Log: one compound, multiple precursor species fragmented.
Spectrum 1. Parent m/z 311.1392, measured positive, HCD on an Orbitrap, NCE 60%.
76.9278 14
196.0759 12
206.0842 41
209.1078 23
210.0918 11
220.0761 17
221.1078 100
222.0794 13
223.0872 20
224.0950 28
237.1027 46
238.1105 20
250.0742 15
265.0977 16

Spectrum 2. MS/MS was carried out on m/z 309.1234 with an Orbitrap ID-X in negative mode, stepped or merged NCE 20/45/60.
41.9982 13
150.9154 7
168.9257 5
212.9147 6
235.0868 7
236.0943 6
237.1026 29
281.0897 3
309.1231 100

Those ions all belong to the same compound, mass 310.1319 from 311.1392 as [M+H]+, 310.1307 from 309.1234 as [M-H]-.
formula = C18H18N2O3
fragments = from the [M-H]- precursor, 237.1026 C15H13N2O-, 236.0943 C15H12N2O-, 235.0868 C15H11N2O-, 41.9982 CNO-
smiles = CCOC(=O)c1c(C)[nH]c(C=C2C(=O)Nc3ccccc32)c1C
name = VEGF Receptor 2 Kinase Inhibitor I
